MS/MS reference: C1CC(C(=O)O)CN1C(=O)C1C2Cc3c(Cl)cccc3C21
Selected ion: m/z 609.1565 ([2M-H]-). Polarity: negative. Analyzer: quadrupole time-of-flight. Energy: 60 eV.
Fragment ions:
114.058,7 [C5H8NO2-] 163.033,4 [C10H8Cl-] 206.038,39 [C11H9ClNO-] 260.085,100 [C15H15ClNO-] 304.075,22 [C16H15ClNO3-]
Collision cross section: 237.3
